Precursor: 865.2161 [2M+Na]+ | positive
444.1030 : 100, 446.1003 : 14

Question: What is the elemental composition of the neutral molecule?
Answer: C19H23N3O4S2
Question: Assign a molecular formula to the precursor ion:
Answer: C38H46N6NaO8S4+
Question: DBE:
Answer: 10
Question: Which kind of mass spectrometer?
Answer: Bruker timsTOF Pro 2
Question: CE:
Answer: 20/40/60 eV combined
Question: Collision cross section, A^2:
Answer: 275.2
